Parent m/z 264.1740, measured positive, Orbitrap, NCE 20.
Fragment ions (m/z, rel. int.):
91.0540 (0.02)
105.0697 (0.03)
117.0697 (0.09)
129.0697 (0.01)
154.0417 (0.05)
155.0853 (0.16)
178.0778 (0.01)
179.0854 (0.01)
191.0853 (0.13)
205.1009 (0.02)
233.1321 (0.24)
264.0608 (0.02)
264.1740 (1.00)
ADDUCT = [M+H]+
NEUTRAL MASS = 263.1674
PRECURSOR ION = C19H22N+
FORMULA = C19H21N
CLASS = Benzenoids / Dibenzocycloheptenes
GROUPS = secondary amine; benzene ring
SMILES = CNCCCC1c2ccccc2C=Cc2ccccc21
NAME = protriptyline
